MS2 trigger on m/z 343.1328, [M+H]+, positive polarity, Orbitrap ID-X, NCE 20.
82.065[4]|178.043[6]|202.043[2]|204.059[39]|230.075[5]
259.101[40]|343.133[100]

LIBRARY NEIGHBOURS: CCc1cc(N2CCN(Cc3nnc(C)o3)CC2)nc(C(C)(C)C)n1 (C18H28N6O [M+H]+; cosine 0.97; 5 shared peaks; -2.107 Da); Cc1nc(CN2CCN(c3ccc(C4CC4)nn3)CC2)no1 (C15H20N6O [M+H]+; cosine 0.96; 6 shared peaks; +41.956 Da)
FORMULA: C16H18N6OS
FRAGMENTS: 259.101 C13H15N4S+, 230.075 C12H12N3S+, 204.059 C10H10N3S+, 178.043 C8H8N3S+, 82.065 C5H8N+
GROUPS: tertiary amine; piperazine; thiophene
SMILES: Cc1nc(CN2CCN(c3ccc(-c4cccs4)nn3)CC2)no1
